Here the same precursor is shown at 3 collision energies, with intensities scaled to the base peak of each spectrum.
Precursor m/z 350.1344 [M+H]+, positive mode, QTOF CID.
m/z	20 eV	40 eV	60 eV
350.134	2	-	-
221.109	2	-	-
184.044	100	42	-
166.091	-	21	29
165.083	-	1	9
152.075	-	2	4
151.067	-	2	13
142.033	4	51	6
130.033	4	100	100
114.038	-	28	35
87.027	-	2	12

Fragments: 184.044 C8H10NO2S+, 151.067 C8H8FN2+
Formula: C17H20FN3O2S
Smiles: Cc1sc(=O)n(CCC(=O)N2CCN(C)c3cc(F)ccc32)c1C
